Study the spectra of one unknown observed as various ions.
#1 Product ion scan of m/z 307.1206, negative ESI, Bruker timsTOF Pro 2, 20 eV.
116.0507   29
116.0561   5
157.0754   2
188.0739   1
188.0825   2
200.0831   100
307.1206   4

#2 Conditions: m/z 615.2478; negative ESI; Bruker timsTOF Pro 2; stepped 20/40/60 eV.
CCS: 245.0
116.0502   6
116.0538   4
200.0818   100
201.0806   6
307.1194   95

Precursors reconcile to 308.1279 from 307.1206 as [M-H]-, 308.1275 from 615.2478 as [2M-H]-.
Molecular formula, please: C17H16N4O2
Key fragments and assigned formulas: from the [M-H]- precursor, 200.0831 C11H10N3O-
Candidate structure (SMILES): C(NC(=O)c1cc(C)n(-c2ccccc2)n1)c1ccc(O)nc1
